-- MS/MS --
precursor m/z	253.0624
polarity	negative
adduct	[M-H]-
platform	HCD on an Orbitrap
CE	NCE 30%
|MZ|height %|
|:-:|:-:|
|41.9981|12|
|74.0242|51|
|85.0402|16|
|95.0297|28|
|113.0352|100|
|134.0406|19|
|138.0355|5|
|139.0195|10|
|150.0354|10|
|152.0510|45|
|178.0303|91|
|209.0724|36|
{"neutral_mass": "254.0703", "precursor_ion": "C11H10FN2O4-", "fragments": "178.0303 C9H5FNO2-, 113.0352 C4H5N2O2-, 74.0242 C2H4NO2-", "neutral_losses": "C2H5NO2 (glycine) to 178.0303", "diagnostic_ions": "74.0242 = glycinate, 41.9981 = cyanate", "formula": "C11H11FN2O4", "rdbe": "7", "groups": "carboxylic acid, amide, benzene ring, aryl fluoride", "smiles": "O=C(O)CNC(=O)CNC(=O)c1ccc(F)cc1"}
